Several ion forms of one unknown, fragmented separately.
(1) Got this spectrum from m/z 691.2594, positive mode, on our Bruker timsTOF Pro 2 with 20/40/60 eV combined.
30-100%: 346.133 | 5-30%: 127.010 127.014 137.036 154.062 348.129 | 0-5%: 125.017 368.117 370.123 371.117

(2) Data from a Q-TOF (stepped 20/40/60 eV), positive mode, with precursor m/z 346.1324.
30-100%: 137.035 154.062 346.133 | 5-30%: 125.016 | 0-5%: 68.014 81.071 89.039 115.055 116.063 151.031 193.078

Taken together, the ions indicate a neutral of 345.1261 from 691.2594 as [2M+H]+, 345.1251 from 346.1324 as [M+H]+.
formula: C18H20ClN3O2
fragments: from the [M+H]+ precursor, 154.062 C6H8N3O2+, 137.035 C6H5N2O2+, 125.016 C7H6Cl+
smiles: O=C(NC1CCCC(c2cccc(Cl)c2)C1)c1cc2n(n1)CCO2
name: N-[3-(3-chlorophenyl)cyclohexyl]-2H,3H-pyrazolo[3,2-b][1,3]oxazole-6-carboxamide
